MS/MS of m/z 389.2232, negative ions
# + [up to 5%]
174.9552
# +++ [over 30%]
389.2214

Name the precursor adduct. [M-H]-
Which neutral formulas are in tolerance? C25H30N2O2 (-0.6 ppm), C16H32FN6O2P (-0.9 ppm), C19H36Cl2N4 (-3.1 ppm), C18H35FN4S2 (+4.5 ppm); 24 CHNOPSFCl formulas within 5 ppm
What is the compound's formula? C25H30N2O2
Instrument: Orbitrap ID-X
Collision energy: NCE 20
